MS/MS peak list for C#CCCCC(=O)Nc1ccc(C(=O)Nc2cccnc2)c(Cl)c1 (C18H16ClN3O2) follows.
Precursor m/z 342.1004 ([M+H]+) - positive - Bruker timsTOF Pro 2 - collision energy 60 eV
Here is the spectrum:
ProductMz	78.0344	90.0346	95.0608	96.0450	99.0002	121.0400	126.0110	154.0058	154.9896
rel_int	2	14	15	5	18	4	36	100	2
label	C5H4N+	C6H4N+	C5H7N2+	-	-	C6H5N2O+	C6H5ClN+	C7H5ClNO+	-
Ion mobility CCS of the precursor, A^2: 193.2
